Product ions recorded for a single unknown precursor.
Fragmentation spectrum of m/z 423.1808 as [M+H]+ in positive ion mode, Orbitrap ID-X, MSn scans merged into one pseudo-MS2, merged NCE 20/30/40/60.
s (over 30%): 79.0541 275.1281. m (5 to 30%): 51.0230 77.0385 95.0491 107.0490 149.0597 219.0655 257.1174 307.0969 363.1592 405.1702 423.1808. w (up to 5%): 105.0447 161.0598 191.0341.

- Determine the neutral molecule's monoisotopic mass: 422.1729
- Key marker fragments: 77.0385 = phenyl
- Which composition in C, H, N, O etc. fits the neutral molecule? C25H26O6
- Calculate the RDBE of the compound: 13
- Classification: 1-benzopyrans
- NPClassifier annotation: Shikimates and Phenylpropanoids; Coumarins
- Predicted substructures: carboxylic acid; ketone; phenol; benzene ring
- Predicted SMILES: CC1Oc2c(c(O)c3c(c2C(CC(=O)O)c2ccccc2)OC(C)(C)C=C3)C(=O)C1C
- Compound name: 3-[(7S,8S)-5-hydroxy-2,2,7,8-tetramethyl-6-oxo-7,8-dihydropyrano[3,2-g]chromen-10-yl]-3-phenylpropanoic acid
